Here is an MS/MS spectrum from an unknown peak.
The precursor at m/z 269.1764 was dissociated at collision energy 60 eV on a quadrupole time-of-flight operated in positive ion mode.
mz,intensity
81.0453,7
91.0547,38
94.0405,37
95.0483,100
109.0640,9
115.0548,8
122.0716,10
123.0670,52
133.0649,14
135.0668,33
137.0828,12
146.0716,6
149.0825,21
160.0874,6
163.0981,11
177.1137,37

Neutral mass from [M+H]+: 269.1764 - 1.0073 = 268.1691 Da.
Candidates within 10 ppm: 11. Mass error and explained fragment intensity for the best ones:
C16H20N4 +1.2 ppm, 97%
C12H25FO5 +1.9 ppm, 0%
C13H21FN4O -3.0 ppm, 95%
C15H25ClN2 -5.6 ppm, 11%
C15H24O4 +6.2 ppm, 9%
Rather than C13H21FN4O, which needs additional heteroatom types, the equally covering C16H20N4 is selected (+1.2 ppm, RDBE 9).
Top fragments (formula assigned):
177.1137 C9H13N4+, loss of toluene (C7H8)
149.0825 C7H9N4+, loss of C9H12
135.0668 C6H7N4+, loss of C10H14
123.0670 C5H7N4+, loss of C11H14
95.0483 C4H5N3+, loss of C12H16N
94.0405 C4H4N3+, loss of C12H17N
91.0547 C7H7+, loss of C9H14N4; benzyl/tropylium
Interpreted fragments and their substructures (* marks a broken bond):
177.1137 *C1CCN(c2ccnc(N)n2)CC1
95.0483 *c1ccnc(N)n1
94.0405 *c1ccnc(N)n1
91.0547 *Cc1ccccc1
Result: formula C16H20N4, SMILES Nc1nccc(N2CCC(Cc3ccccc3)CC2)n1
